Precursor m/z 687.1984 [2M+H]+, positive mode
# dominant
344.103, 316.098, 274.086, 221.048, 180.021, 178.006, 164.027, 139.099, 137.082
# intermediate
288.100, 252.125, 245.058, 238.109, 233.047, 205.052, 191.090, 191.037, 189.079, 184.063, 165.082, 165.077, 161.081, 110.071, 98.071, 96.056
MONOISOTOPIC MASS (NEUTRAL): 343.0948
Which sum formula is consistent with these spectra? C15H14ClN7O
Deduced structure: n1nc(C)n2c1CN(C(=O)c1cn(-c3ccccc3Cl)nn1)CC2
Which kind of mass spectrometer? Bruker timsTOF Pro 2
Collision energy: 60 eV
Collision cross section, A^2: 240.3
